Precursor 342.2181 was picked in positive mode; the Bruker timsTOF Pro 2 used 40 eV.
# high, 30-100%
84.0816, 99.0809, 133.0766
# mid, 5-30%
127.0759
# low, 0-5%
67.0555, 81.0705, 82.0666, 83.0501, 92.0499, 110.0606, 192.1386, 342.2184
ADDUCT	[M+H]+
NEUTRAL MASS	341.2103
PRECURSOR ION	C20H28N3O2+
DIAGNOSTIC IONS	84.0816 = tetrahydropyridinium (piperidine type)
FORMULA	C20H27N3O2
GROUPS	amide; benzene ring; piperidine; imidazole
SMILES	Cc1nc2ccccc2n1C1CCN(C(=O)C2CCCOC2C)CC1
